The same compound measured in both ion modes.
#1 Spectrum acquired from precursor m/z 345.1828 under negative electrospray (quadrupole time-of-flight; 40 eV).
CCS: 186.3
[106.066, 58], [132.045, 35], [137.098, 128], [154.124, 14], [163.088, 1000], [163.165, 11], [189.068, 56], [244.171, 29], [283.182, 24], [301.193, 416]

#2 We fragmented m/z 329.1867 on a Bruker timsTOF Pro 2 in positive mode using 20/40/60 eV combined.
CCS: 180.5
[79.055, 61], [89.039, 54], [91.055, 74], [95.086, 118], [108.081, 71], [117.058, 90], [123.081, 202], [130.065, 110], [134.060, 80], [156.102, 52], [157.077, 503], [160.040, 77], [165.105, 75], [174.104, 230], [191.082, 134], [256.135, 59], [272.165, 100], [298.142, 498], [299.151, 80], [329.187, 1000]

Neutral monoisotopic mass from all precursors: 346.1901 from 345.1828 as [M-H]-, 346.1900 from 329.1867 as [M+H-H2O]+.
1. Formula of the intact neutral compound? C19H26N2O4
2. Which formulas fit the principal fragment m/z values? from the [M+H-H2O]+ precursor, 298.142 C18H20NO3+; 191.082 C10H11N2O2+; 157.077 C10H9N2+; 123.081 C8H11O+; 95.086 C7H11+
3. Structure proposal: CNC(=O)c1ccc(C)c(NC(=O)CC2(CC(=O)O)CCCCC2)c1
